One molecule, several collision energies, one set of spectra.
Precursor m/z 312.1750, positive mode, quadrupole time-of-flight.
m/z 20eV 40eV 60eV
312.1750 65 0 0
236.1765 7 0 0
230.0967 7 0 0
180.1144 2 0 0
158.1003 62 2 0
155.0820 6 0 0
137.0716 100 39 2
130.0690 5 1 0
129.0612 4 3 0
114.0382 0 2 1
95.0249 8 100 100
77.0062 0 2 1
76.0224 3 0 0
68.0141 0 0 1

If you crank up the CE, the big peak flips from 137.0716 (C7H9N2O+) to 95.0249 (C4H3N2O+).
{"adduct": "[M+H]+", "fragments": "158.1003 C8H16NS+; 137.0716 C7H9N2O+; 95.0249 C4H3N2O+", "formula": "C15H25N3O2S", "smiles": "CCC1(CC)CN(C(=O)c2cnn(C(C)C)c2)CCS1=O"}
